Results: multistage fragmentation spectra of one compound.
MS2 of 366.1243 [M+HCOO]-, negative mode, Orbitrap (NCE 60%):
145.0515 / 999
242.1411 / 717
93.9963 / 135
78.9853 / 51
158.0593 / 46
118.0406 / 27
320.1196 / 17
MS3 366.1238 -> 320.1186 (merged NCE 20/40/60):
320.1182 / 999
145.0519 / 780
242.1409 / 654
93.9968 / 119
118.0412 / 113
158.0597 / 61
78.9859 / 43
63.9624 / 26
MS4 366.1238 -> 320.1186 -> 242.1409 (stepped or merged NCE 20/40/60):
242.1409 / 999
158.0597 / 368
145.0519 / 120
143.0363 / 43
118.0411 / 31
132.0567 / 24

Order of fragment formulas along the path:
C15H20N5O4S- -(CH2O2)-> C14H18N5O2S- -(CH2O2S)-> C13H16N5-
formula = C14H19N5O2S
smiles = CS(=O)(=O)N1CCC(CNc2ncnc3cnccc23)CC1
